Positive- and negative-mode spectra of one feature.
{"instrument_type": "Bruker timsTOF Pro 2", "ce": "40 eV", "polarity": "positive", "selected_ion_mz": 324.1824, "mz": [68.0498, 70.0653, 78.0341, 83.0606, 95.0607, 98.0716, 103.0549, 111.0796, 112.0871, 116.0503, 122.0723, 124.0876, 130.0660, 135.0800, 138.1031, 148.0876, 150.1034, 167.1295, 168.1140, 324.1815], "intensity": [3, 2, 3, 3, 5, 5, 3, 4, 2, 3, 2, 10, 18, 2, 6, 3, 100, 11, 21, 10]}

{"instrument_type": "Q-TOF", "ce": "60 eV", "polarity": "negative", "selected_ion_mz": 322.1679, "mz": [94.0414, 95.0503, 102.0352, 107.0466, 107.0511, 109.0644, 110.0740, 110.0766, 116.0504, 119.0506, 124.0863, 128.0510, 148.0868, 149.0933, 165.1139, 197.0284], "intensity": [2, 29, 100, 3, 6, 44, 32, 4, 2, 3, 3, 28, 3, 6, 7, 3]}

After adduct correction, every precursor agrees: 323.1751 from 324.1824 as [M+H]+; 323.1752 from 322.1679 as [M-H]-.
formula	C18H21N5O
fragments	from the [M-H]- precursor, 128.0510 C9H6N-; 110.0740 C5H8N3-; 109.0644 C7H9O-; 102.0352 C7H4N-; 95.0503 C6H7O-
smiles	CCc1nnc2n1CC(NC(=O)CCc1ccc(C#N)cc1)CC2
